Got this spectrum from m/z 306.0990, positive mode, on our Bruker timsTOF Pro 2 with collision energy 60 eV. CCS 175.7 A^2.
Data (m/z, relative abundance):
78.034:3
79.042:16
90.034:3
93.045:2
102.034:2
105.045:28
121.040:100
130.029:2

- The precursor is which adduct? [M+H]+
- Give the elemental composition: C16H11N5O2
- Translate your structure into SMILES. Cc1nnc(-c2ccccc2-c2nc(-c3ccncc3)no2)o1
